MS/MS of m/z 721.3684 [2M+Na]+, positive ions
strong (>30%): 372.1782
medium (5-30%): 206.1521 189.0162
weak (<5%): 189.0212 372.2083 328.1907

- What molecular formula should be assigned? C19H27NO5
- Translate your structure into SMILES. CCOC1CC(NC(=O)c2c(C)coc2CC(=O)O)C12CCCCC2
- MS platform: Bruker timsTOF Pro 2
- Energy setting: 60 eV
- CCS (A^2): 270.2
